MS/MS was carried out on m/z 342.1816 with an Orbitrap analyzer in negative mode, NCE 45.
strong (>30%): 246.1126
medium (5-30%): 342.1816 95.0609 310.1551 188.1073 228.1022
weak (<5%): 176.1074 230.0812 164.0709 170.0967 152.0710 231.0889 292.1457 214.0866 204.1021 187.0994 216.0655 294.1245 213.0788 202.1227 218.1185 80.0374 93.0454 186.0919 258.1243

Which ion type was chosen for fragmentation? [M-H]-. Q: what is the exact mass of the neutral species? 343.1896. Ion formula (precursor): C19H24N3O3-. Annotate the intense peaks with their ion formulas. 310.1551 C18H20N3O2-; 246.1126 C14H16NO3-; 230.0812 C13H12NO3-; 228.1022 C14H14NO2-; 188.1073 C12H14NO-; 176.1074 C11H14NO-; 164.0709 C9H10NO2-; 95.0609 C5H7N2-. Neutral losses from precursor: CH4O (methanol) to 310.1551. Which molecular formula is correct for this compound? C19H25N3O3. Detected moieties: ester; ketone; methoxy; pyrazole. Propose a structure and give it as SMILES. COC(=O)C1=C(C)NC2=C(C(=O)CC(C)(C)C2)C1c1cnn(C)c1C.
